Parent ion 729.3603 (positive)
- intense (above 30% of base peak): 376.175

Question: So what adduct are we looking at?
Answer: [2M+Na]+
Question: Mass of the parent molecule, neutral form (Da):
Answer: 353.1852
Question: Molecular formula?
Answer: C19H23N5O2
Question: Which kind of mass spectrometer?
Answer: Bruker timsTOF Pro 2
Question: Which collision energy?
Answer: 40 eV
Question: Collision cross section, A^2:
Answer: 267.1
